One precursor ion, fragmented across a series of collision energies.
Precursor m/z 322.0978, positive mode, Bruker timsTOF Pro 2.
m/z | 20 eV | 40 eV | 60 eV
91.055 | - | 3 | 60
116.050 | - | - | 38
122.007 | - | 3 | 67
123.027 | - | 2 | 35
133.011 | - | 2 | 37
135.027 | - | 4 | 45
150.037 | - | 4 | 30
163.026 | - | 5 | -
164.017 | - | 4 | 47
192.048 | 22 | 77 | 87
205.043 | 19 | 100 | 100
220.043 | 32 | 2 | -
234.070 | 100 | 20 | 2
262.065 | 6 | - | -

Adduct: [M+H]+
Fragments: 220.043 C11H10NO2S+, 192.048 C10H10NOS+, 164.017 C8H6NOS+, 150.037 C8H8NS+, 135.027 C8H7S+, 133.011 C8H5S+, 123.027 C7H7S+, 122.007 C6H4NS+
Formula: C13H15N5O3S
Smiles: n1(CC(=O)Nc2sc3c(c2C(=O)OC)CCCC3)cnnn1
